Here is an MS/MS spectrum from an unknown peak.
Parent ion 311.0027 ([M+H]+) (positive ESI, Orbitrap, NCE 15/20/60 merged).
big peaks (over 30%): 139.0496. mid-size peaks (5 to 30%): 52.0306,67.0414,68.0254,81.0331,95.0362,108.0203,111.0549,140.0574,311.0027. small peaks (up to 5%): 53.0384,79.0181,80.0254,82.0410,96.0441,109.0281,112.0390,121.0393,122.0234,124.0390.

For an [M+H]+ ion, the uncharged species has mass 311.0027 - 1.0073 = 309.9954 Da.
The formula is C12H11BrN2O3 (+0.4 ppm, RDBE 8).
Observed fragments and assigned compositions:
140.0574 C6H8N2O2+, loss of C6H4BrO
139.0496 C6H7N2O2+, loss of C6H5BrO
111.0549 C5H7N2O+, loss of C7H5BrO2
95.0362 C5H5NO+, loss of C7H7BrNO2
81.0331 C5H5O+, loss of C7H7BrN2O2
68.0254 C4H4O+, loss of C8H8BrN2O2
67.0414 C4H5N+, loss of C8H7BrNO3
Annotated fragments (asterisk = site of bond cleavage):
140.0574 *Cc1ccc(C(=O)NN)o1
139.0496 *Cc1ccc(C(=O)NN)o1
81.0331 *Cc1ccc(*)o1
68.0254 *c1ccc(*)o1
Compound: NNC(=O)c1ccc(COc2ccccc2Br)o1; Formula: C12H11BrN2O3
